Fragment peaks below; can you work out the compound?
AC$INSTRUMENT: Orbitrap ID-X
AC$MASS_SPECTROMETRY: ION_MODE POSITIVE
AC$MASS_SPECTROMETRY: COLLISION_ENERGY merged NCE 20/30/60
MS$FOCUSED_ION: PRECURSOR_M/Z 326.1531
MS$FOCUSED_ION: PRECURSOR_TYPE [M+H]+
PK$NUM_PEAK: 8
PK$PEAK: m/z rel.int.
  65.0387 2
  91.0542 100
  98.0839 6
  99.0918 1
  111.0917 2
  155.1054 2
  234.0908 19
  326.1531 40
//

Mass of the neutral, [M+H]+ basis: 326.1531 - 1.0073 = 325.1458 Da
Formula: C15H23N3O3S, -0.6 ppm, RDBE 6 (one of 18 candidates at 5 ppm).
Annotated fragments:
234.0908 C8H16N3O3S+, loss of toluene (C7H8)
98.0839 C5H10N2+, loss of C10H14NO3S
91.0542 C7H7+, loss of C8H17N3O3S; benzyl/tropylium
Substructures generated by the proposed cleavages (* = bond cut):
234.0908 *N(CC(=O)N1CCN(C)CC1)S(C)(=O)=O
98.0839 *N1CCN(C)CC1
91.0542 *Cc1ccccc1
So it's CN1CCN(C(=O)CN(Cc2ccccc2)S(C)(=O)=O)CC1, which fits C15H23N3O3S.
